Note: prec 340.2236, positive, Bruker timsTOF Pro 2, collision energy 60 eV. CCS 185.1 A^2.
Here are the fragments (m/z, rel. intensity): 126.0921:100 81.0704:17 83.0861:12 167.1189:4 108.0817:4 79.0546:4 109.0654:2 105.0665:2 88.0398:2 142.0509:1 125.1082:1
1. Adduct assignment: [M+H]+
2. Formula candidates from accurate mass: C17H29N3O4 (+1.5 ppm), C18H25N7 (-2.4 ppm), C10H26FN9O3 (+6.1 ppm), C12H27F2N7O2 (-9.2 ppm); 23 CHNOPSFCl formulas within 10 ppm
3. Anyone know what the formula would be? C17H29N3O4
4. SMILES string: NC(=O)C(O)CNC(=O)C1CCC(NC(=O)CC2CCCC2)CC1
